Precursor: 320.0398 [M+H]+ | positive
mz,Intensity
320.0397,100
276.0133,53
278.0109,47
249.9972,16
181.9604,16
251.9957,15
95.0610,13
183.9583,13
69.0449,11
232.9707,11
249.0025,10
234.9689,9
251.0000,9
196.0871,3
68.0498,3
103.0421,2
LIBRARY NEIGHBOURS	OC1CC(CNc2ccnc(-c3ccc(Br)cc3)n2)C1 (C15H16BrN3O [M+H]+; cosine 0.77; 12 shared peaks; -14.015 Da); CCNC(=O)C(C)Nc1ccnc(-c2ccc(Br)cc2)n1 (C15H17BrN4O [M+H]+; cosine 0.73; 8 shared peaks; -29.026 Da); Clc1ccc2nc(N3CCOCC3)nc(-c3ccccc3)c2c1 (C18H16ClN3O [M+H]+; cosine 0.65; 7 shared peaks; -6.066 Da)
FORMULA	C14H14BrN3O
SMILES	OC1CC(Nc2ccnc(-c3ccc(Br)cc3)n2)C1
INSTRUMENT	Bruker timsTOF Pro 2
COLLISION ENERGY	20/40/60 eV combined
CCS	169.9
